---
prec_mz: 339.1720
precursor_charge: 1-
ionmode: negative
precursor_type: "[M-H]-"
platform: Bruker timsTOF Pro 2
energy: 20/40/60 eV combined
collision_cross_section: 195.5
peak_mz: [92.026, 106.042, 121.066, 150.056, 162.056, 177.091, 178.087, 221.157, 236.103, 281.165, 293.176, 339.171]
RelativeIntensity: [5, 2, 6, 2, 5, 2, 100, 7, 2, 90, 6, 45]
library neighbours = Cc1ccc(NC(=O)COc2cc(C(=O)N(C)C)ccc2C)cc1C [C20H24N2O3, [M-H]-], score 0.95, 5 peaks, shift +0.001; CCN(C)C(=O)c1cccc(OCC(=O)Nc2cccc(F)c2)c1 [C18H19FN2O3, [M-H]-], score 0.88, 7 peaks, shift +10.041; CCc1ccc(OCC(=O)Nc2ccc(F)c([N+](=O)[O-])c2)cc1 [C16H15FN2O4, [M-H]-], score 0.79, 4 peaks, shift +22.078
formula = C20H24N2O3
smiles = c1ccc(C(=O)N(C)CC)cc1OCC(=O)Nc1cc(C)cc(C)c1
